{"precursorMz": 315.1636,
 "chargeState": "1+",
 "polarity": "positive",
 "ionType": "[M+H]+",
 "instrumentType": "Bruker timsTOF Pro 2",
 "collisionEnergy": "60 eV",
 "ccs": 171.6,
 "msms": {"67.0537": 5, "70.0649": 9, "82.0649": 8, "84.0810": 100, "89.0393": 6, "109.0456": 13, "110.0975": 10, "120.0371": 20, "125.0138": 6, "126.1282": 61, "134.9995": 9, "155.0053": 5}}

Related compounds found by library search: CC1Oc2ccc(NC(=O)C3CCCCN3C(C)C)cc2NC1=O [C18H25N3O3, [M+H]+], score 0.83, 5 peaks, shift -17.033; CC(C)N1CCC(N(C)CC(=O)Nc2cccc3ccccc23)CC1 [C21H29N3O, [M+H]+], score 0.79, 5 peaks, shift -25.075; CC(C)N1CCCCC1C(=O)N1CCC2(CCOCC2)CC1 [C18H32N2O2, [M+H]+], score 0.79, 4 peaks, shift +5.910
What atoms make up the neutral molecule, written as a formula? C16H24ClFN2O
Assign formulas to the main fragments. 134.9995 C8H4Cl+; 126.1282 C8H16N+; 120.0371 C8H5F+; 110.0975 C7H12N+; 109.0456 C7H6F+; 84.0810 C5H10N+; 82.0649 C5H8N+; 70.0649 C4H8N+
Are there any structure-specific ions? 109.0456 = fluorobenzyl; 84.0810 = tetrahydropyridinium (piperidine type)
Note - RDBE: 5
Proposed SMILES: CC(C)N1CCC(NC(CO)c2ccc(Cl)c(F)c2)CC1
Known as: 2-(4-chloro-3-fluorophenyl)-2-{[1-(propan-2-yl)piperidin-4-yl]amino}ethan-1-ol
